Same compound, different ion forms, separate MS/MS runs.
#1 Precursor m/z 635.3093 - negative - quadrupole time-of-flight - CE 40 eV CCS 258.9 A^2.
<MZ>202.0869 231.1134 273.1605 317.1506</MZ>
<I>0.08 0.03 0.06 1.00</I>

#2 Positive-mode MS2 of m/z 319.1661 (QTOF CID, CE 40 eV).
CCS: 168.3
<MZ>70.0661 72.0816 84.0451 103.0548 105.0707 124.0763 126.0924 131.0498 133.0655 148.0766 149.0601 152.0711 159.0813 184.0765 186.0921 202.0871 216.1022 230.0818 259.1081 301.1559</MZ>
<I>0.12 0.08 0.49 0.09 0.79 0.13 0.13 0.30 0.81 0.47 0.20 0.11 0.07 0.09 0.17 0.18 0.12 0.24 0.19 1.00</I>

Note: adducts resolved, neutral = 318.1583 from 635.3093 as [2M-H]-, 318.1588 from 319.1661 as [M+H]+.
Which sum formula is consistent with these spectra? C17H22N2O4. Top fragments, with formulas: from the [M+H]+ precursor, 301.1559 C17H21N2O3+; 148.0766 C9H10NO+; 133.0655 C9H9O+; 105.0707 C8H9+; 84.0451 C4H6NO+. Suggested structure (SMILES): CC(C)N1CC(C(=O)NCCc2cccc(C(=O)O)c2)CC1=O.
